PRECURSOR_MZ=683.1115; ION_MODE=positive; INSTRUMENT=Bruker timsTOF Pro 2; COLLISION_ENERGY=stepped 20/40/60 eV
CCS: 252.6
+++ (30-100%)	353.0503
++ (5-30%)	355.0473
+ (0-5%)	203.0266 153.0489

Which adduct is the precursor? [2M+Na]+. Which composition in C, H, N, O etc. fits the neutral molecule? C15H14N4OS2. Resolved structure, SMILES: O=C(Nc1nc2ccccc2s1)C1CCCN1c1nccs1.
